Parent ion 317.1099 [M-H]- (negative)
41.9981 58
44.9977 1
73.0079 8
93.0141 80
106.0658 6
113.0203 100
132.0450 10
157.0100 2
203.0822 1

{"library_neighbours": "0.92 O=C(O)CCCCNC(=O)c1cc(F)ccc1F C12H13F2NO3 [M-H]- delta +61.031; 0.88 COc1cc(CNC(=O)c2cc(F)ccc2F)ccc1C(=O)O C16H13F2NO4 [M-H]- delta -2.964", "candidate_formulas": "C12H17ClF2N6 (+0.2 ppm), C17H16F2N2O2 (-2.5 ppm), C12H25ClFO4P (+2.7 ppm); 30 CHNOPSFCl formulas within 5 ppm", "formula": "C17H16F2N2O2", "diagnostic_ions": "41.9981 = cyanate", "smiles": "CCNC(=O)c1ccc(C)c(NC(=O)c2cccc(F)c2F)c1", "instrument": "Orbitrap ID-X", "collision_energy": "NCE 60%"}
